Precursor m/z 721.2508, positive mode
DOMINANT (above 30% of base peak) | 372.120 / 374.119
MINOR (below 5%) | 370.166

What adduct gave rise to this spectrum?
[2M+Na]+
So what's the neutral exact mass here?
349.1306
Molecular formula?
C16H20ClN5O2
Instrument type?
Bruker timsTOF Pro 2
Which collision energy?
20 eV
Collision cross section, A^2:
265.9
